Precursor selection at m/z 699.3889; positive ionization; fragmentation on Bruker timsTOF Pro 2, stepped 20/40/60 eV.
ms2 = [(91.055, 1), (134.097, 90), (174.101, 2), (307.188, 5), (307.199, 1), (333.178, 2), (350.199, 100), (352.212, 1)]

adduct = [2M+H]+
neutral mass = 349.1903
formula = C20H23N5O
rdbe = 12
smiles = CN(C)c1cccc(CNC(=O)Nc2nn(C)cc2-c2ccccc2)c1
